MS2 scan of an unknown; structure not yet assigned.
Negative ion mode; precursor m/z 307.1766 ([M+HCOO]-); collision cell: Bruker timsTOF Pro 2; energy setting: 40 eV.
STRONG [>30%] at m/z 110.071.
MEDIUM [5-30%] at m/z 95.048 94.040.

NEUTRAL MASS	262.1794
PRECURSOR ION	C15H23N4O3-
FRAGMENTS	110.071 C5H8N3-; 94.040 C4H4N3-
FORMULA	C14H22N4O
RDBE	6
GROUPS	amide
SMILES	n1(CCNC(=O)C2CC2C2CC2)cnnc1C(C)C
